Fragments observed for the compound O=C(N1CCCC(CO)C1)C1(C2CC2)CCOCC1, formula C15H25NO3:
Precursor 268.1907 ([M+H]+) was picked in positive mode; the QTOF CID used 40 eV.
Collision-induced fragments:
67.0541[17] = C5H7+, 69.0701[4] = C5H9+, 77.0386[16] = C6H5+, 79.0544[48] = C6H7+, 81.0699[100] = C6H9+, 83.0491[11] = C5H7O+, 86.0967[4] = C5H12N+, 88.0397[7], 91.0546[20] = C7H7+, 93.0700[7] = C7H9+, 95.0858[66] = C7H11+, 96.0812[5] = C6H10N+, 97.0651[8] = C6H9O+, 98.0972[15] = C6H12N+, 105.0705[6] = C8H9+, 107.0859[13] = C8H11+, 116.1070[15] = C6H14NO+, 125.0964[9] = C8H13O+, 156.1381[4] = C9H18NO+, 238.1810[7] = C14H24NO2+
Collision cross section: 157.9
